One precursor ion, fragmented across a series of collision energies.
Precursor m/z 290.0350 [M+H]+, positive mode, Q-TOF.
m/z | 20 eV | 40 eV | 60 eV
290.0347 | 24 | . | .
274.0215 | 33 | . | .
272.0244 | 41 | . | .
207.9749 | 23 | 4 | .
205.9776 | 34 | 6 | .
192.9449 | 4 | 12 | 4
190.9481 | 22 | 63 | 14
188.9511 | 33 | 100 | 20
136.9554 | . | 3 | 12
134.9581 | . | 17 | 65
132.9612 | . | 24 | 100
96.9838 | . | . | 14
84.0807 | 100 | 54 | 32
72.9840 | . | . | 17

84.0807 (C5H10N+) is most intense at low collision energy but is overtaken by 132.9612 (C5H3Cl2+) at high collision energy.
MolecularFormula:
C12H13Cl2NO3
Molecular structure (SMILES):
O=C(NC1CCCC1O)c1cc(Cl)cc(Cl)c1O
Compound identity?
3,5-dichloro-2-hydroxy-N-[(1S,2S)-2-hydroxycyclopentyl]benzamide
